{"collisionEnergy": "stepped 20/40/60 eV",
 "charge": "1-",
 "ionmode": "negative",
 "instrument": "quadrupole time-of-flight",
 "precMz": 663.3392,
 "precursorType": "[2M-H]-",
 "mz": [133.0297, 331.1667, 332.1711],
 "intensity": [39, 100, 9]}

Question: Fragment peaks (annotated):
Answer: 331.1667 C18H23N2O4-; 133.0297 C8H5O2-
Question: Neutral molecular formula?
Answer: C18H24N2O4
Question: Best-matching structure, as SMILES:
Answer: O=C(Cc1ccccc1O)N1CCC(C(=O)N2CCOCC2)CC1
